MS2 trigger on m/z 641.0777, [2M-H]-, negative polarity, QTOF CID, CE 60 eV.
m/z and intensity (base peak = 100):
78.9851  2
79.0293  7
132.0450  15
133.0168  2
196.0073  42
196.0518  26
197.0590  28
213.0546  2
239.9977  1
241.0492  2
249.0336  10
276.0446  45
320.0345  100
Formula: C13H11N3O5S
Fragments: 320.0345 C13H10N3O5S-, 276.0446 C12H10N3O3S-, 196.0073 C8H6NO3S-
Smiles: CS(=O)(=O)c1cc(NC(=O)c2cncnc2)cc(C(=O)O)c1
